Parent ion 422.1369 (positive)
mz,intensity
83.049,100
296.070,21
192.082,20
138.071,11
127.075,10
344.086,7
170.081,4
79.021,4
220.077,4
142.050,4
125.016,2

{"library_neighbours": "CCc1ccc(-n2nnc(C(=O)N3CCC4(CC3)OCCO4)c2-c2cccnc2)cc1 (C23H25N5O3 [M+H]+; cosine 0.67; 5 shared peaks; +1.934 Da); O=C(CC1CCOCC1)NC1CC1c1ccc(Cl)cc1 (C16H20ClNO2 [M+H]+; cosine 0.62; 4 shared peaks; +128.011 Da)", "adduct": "[M+H]+", "candidate_formulas": "C19H23N3O6S (-2.7 ppm), C11H21F6N3O7 (+3.0 ppm), C14H26F2NO9P (-4.0 ppm); 92 CHNOPSFCl formulas within 5 ppm", "formula": "C19H23N3O6S", "name": "8-{3-[2-(4-METHYLBENZENESULFONYL)ETHYL]-1,2,4-OXADIAZOLE-5-CARBONYL}-1,4-DIOXA-8-AZASPIRO[4.5]DECANE", "smiles": "Cc1ccc(S(=O)(=O)CCc2noc(C(=O)N3CCC4(CC3)OCCO4)n2)cc1", "instrument": "Orbitrap ID-X", "collision_energy": "NCE 30"}
